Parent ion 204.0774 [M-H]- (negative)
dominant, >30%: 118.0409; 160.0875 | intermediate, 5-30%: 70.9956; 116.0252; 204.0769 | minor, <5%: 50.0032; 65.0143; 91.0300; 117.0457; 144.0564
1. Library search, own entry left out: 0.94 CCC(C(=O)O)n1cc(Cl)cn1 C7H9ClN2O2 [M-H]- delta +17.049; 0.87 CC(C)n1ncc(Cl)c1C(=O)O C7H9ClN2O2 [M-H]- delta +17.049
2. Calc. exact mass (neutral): 205.0851
3. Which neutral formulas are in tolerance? C5H12ClN7 (+2.0 ppm), C10H11N3O2 (-2.2 ppm), C5H11F4N3O (+4.2 ppm)
4. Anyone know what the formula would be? C10H11N3O2
5. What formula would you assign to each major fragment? 160.0875 C9H10N3-; 118.0409 C6H4N3-; 116.0252 C6H2N3-
6. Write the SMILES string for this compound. CC(C)n1ncc2cc(C(=O)O)cnc21
7. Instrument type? Orbitrap ID-X, MSn scans merged into one pseudo-MS2
8. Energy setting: stepped or merged NCE 20/30/40/60
